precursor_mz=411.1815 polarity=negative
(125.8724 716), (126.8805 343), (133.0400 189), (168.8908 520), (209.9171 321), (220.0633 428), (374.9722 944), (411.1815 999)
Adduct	[M-H]-
Formula	C25H24N4O2
Fragments	220.0633 C14H8N2O-, 133.0400 C7H5N2O-
Smiles	CC(C)Cn1c(=O)c(-c2ccc(C(=O)NCc3ccncc3)cc2)nc2ccccc21
Name	4-[4-(2-METHYLPROPYL)-3-OXO-3,4-DIHYDROQUINOXALIN-2-YL]-N-[(PYRIDIN-4-YL)METHYL]BENZAMIDE
Instrument	Orbitrap ID-X
Collision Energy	merged NCE 20/45/60
